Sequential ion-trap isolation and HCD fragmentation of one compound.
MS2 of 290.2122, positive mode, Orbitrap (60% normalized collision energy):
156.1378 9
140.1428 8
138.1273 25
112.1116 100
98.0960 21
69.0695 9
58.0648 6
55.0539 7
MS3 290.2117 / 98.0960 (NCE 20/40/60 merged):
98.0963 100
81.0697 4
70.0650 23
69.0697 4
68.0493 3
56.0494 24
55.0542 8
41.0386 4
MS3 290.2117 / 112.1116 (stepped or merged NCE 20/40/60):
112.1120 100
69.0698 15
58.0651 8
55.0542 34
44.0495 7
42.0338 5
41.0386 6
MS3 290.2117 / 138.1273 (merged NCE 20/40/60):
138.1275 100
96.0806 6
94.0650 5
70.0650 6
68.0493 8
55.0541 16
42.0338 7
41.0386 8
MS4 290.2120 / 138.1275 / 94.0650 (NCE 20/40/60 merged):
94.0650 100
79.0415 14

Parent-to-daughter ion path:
C18H28NO2+, minus C12H16O2 gives C6H12N+
C18H28NO2+, minus C11H14O2 gives C7H14N+
C18H28NO2+, minus C9H12O2 gives C9H16N+, minus C3H8 gives C6H8N+
adduct: [M+H]+
formula: C18H27NO2
smiles: CC1CCCN(CC(O)COc2ccc3c(c2)CCC3)C1
